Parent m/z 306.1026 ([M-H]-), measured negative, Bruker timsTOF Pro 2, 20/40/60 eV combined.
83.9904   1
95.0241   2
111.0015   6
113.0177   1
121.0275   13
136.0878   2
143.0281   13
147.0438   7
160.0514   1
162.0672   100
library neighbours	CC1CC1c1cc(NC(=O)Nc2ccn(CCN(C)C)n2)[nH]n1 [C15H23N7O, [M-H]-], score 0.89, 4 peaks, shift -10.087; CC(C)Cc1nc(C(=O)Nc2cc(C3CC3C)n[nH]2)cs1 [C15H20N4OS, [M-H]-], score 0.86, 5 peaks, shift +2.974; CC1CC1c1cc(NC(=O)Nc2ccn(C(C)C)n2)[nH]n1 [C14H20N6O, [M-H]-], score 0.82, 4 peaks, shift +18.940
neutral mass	307.1103
formula	C13H17N5O2S
rdbe	8
smiles	COCc1csc(NC(=O)Nc2cc(C3CC3C)n[nH]2)n1
name	3-[4-(methoxymethyl)-1,3-thiazol-2-yl]-1-[3-(2-methylcyclopropyl)-1H-pyrazol-5-yl]urea
